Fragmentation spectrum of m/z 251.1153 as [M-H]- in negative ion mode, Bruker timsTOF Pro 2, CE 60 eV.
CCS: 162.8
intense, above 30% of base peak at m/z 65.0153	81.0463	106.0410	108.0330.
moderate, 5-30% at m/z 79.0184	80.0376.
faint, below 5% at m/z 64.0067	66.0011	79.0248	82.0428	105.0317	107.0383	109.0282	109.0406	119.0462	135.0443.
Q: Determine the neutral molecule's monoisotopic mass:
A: 252.1222
Q: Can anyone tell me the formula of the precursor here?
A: C11H15N4O3-
Q: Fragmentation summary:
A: 109.0406 C5H5N2O-; 108.0330 C5H4N2O-; 106.0410 C5H4N3-; 81.0463 C4H5N2-; 80.0376 C4H4N2-; 79.0184 C5H3O-; 65.0153 C3HN2-
Q: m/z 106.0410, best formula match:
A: C5H4N3-
Q: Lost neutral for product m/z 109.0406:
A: C6H10N2O2
Q: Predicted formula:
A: C11H16N4O3
Q: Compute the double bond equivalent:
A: 6
Q: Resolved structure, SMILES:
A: C(COC)N1CN(C(=O)c2cc(C)n[nH]2)CC1=O
